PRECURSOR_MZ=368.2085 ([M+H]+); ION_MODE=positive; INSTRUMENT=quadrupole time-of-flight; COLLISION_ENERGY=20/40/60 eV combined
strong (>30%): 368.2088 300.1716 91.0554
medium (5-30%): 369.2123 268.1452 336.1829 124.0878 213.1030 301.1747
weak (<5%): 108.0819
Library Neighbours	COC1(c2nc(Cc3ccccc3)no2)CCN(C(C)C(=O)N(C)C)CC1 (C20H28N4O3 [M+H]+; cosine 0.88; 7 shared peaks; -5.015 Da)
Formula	C20H25N5O2
Fragments	336.1829 C19H22N5O+, 300.1716 C17H22N3O2+, 268.1452 C16H18N3O+, 124.0878 C6H10N3+, 91.0554 C7H7+
Neutral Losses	CH4O (methanol) to 336.1829
Groups	methoxy, tertiary amine, benzene ring, piperidine, pyrazole
Smiles	COC1(c2nc(Cc3ccccc3)no2)CCN(CCn2cccn2)CC1
